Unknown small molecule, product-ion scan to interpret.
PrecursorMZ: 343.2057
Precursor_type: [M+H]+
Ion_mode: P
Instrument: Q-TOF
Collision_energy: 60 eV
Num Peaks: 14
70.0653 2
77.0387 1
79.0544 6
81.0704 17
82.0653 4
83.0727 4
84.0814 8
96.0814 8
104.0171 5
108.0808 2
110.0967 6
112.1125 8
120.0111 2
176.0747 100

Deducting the [M+H]+ adduct from the precursor gives 343.2057 - 1.0073 = 342.1984 Da.
For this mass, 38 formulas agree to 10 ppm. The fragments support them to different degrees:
C15H24F2N6O +1.3 ppm, 96%
C17H30N2O3S +2.1 ppm, 100%
C18H23FN6 +4.7 ppm, 96%
C15H27FN6S -5.2 ppm, 96%
m/z 104.0171 cannot arise from C18H23FN6, but from C17H30N2O3S it is readily C3H6NOS+.
In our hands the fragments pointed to C17H30N2O3S: +2.1 ppm, RDBE 4.
With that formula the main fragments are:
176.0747 C7H14NO2S+, loss of C10H17NO
112.1125 C7H14N+, loss of C10H17NO3S
96.0814 C6H10N+, loss of C11H21NO3S
84.0814 C5H10N+, loss of C12H21NO3S
81.0704 C6H9+, loss of C11H22N2O3S
Likely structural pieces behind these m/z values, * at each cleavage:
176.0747 *CN1CCS(=O)(=O)C(C)(C)C1
81.0704 *CC1CCC(*)C1
Spectrum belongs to N-(1-{bicyclo[2.2.1]heptan-2-yl}ethyl)-2-(2,2-dimethyl-1,1-dioxo-1lambda6-thiomorpholin-4-yl)acetamide (C17H30N2O3S); structure given as CC(NC(=O)CN1CCS(=O)(=O)C(C)(C)C1)C1CC2CCC1C2.
